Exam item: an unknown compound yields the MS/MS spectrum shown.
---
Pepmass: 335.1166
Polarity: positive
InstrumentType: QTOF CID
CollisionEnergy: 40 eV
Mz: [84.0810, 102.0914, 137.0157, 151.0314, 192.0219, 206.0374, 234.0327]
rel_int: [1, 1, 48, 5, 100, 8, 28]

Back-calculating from [M+H]+, 335.1166 - 1.0073 yields a neutral mass of 334.1093 Da.
Accurate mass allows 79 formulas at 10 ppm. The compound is C17H19ClN2O3 (+2.7 ppm, 9 rings plus double bonds).
Working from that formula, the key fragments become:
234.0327 C12H9ClNO2+, loss of C5H11NO
206.0374 C11H9ClNO+, loss of C6H11NO2
192.0219 C10H7ClNO+, loss of C7H13NO2
Candidate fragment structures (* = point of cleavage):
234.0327 *C(=O)CCc1ncc(-c2ccc(Cl)cc2)o1
206.0374 *CCc1ncc(-c2ccc(Cl)cc2)o1
192.0219 *Cc1ncc(-c2ccc(Cl)cc2)o1
The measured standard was 3-[5-(4-chlorophenyl)-1,3-oxazol-2-yl]-1-(3-ethyl-3-hydroxyazetidin-1-yl)propan-1-one (C17H19ClN2O3), SMILES CCC1(O)CN(C(=O)CCc2ncc(-c3ccc(Cl)cc3)o2)C1.
